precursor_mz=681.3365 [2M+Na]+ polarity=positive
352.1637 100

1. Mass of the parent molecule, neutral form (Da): 329.1739
2. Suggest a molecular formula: C18H23N3O3
3. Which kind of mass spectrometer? Bruker timsTOF Pro 2
4. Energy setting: 40 eV
5. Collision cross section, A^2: 244.1
